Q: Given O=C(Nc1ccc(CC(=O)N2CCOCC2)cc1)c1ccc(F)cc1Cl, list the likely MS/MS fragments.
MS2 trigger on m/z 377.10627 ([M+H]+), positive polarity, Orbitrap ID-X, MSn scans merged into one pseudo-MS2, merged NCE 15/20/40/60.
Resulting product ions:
| m/z | rel. int. | ion |
|---|---|---|
| 70.06476 | 7 | C4H8N+ |
| 88.07531 | 74 | C4H10NO+ |
| 107.04885 | 5 |  |
| 108.98395 | 5 | C6H2Cl+ |
| 156.98490 | 100 | C7H3ClFO+ |
| 262.04315 | 18 | C14H10ClFNO+ |
| 377.10635 | 80 | C19H19ClFN2O3+ |
